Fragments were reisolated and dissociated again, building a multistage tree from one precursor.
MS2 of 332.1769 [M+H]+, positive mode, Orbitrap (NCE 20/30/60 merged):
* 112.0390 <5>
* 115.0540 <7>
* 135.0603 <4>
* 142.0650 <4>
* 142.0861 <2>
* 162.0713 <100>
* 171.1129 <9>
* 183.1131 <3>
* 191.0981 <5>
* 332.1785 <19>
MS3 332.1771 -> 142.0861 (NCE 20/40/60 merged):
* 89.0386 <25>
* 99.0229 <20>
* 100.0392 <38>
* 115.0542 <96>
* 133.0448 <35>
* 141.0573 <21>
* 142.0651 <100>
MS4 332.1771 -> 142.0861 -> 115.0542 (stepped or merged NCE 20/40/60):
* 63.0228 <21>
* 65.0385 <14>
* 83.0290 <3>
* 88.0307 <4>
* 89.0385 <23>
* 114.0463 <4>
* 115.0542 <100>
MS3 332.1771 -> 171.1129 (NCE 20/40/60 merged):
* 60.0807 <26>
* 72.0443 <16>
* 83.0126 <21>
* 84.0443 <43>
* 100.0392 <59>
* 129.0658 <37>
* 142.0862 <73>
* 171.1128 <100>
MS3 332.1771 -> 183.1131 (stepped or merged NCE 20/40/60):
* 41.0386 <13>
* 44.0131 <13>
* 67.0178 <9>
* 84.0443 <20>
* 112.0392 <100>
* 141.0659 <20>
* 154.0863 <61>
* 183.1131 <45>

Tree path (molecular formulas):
C18H23FN3O2+ -(C11H11FN2)-> C7H12NO2+
C18H23FN3O2+ -(C10H8FN)-> C8H15N2O2+
C18H23FN3O2+ -(C9H8FN)-> C9H15N2O2+
formula: C18H22FN3O2
smiles: N1(CCc2c[nH]c3ccc(F)cc23)CC(C(=O)NC(C)C)CC1=O
